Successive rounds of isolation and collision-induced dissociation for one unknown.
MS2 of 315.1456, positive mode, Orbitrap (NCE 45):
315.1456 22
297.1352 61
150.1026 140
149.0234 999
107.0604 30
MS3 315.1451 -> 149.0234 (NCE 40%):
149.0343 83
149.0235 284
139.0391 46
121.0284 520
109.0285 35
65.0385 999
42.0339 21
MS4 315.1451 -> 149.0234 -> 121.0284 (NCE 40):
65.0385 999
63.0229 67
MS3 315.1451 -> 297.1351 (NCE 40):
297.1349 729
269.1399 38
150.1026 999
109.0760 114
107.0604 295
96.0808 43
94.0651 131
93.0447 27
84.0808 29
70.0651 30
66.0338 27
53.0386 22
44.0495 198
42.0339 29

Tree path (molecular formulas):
C16H19N4O3+ -(C8H14N4)-> C8H5O3+ -(CO)-> C7H5O2+
C16H19N4O3+ -(H2O)-> C16H17N4O2+
{"adduct": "[M+H]+", "formula": "C16H18N4O3", "smiles": "Cc1cc(N(C)C)nc(CNC(=O)c2ccc3c(c2)OCO3)n1"}
